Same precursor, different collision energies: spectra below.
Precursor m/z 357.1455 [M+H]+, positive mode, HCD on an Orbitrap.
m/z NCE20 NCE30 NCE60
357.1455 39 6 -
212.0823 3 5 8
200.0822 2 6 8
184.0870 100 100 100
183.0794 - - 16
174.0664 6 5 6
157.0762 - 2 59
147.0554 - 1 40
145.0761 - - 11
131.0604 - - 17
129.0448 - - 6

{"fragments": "184.0870 C11H10N3+, 157.0762 C10H9N2+, 131.0604 C8H7N2+", "formula": "C20H16N6O", "smiles": "O=c1ccc(-c2ccncc2)nn1C1CN(c2cnc3ccccc3n2)C1"}
